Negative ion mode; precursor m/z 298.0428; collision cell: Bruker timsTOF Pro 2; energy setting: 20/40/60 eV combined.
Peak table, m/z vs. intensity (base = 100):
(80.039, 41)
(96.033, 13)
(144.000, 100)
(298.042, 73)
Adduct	[M-H]-
Neutral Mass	299.0495
Formula	C12H14ClN3O2S
Smiles	Cc1ccc(N(C)S(=O)(=O)c2cn[nH]c2C)cc1Cl
